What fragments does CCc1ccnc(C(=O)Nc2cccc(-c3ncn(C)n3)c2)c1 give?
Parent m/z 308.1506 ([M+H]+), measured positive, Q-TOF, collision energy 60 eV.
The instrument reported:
77.039 97 C6H5+
79.055 61 C6H7+
90.034 11 C6H4N+
104.050 12 C7H6N+
106.065 100 C7H8N+
143.073 7
CCS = 183.8
